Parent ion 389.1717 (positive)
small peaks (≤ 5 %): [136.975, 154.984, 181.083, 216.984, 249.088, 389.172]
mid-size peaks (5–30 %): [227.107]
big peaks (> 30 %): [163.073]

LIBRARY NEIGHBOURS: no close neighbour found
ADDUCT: [M+Na]+
CANDIDATE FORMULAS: C23H26O4 (-1.7 ppm), C18H35ClOS2 (+1.9 ppm), C16H31FN2O2S2 (+3.8 ppm), C17H32Cl2N2O2 (-4.4 ppm); 34 CHNOPSFCl formulas within 5 ppm
FORMULA: C23H26O4
PRECURSOR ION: C23H26NaO4+
FRAGMENTS: 227.107 C15H15O2+; 163.073 C8H12NaO2+
CLASS: Benzopyrans / 1-benzopyrans
SMILES: CC1(C)CC(=O)C(C2C3=C(CC(C)(C)CC3=O)Oc3ccccc32)C(=O)C1
INSTRUMENT: Orbitrap ID-X
COLLISION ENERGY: 30% (normalized)
